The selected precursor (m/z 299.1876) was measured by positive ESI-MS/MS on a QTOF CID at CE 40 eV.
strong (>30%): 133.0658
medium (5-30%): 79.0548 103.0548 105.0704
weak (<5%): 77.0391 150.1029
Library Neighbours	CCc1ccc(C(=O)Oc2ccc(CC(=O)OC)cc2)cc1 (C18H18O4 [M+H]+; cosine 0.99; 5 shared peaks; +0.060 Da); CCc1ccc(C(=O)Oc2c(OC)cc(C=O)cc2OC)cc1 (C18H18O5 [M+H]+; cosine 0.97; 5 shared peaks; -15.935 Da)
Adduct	[M+H]+
Candidate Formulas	C17H22N4O (+3.2 ppm), C17H30S2 (+4.8 ppm), C13H28ClFN2O2 (-6.7 ppm), C14H28F2O2S (+8.4 ppm); 16 CHNOPSFCl formulas within 10 ppm
Formula	C17H22N4O
Fragments	133.0658 C9H9O+, 105.0704 C8H9+, 79.0548 C6H7+
Groups	amide; benzene ring; piperidine
Smiles	CCc1ccc(C(=O)N2CCCC(c3nncn3C)C2)cc1
